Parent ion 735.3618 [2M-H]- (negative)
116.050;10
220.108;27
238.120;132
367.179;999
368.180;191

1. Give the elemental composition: C20H24N4O3
2. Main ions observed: 367.179 C20H23N4O3-, 238.120 C11H16N3O3-
3. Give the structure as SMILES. Cc1cc(C(=O)NC(Cc2c[nH]c3ccccc23)C(=O)O)nn1C(C)(C)C
4. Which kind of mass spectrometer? Bruker timsTOF Pro 2
5. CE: stepped 20/40/60 eV
6. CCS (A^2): 264.5
